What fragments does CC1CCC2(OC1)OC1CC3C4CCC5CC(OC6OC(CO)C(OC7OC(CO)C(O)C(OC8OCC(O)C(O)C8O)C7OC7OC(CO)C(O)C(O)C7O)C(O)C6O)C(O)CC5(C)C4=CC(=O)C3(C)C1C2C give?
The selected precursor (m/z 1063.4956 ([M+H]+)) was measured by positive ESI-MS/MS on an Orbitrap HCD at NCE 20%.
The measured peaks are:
tall, >30%: 445.295
medium, 5-30%: 115.039 127.039 145.049 163.060 295.103 325.113 331.227 607.348
